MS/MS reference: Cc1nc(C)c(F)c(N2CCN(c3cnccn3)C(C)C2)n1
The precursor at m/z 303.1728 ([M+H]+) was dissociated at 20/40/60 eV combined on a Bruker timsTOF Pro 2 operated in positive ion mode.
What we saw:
strong (>30%): 303.174 [C15H20FN6+]
medium (5-30%): 122.072 [C6H8N3+] 141.082 155.098 162.103 [C9H12N3+] 168.094 [C8H11FN3+] 182.109 [C9H13FN3+]
weak (<5%): 79.030 [C4H3N2+] 95.061 [C5H7N2+] 100.051 101.052 120.057 [C6H6N3+] 121.077 [C7H9N2+] 127.067 [C6H8FN2+] 140.075 142.079 [C6H9FN3+]
CCS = 172.0
